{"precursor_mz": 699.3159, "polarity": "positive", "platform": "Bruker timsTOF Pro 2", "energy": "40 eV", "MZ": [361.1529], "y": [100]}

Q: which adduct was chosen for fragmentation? [2M+Na]+. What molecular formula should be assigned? C20H22N2O3.
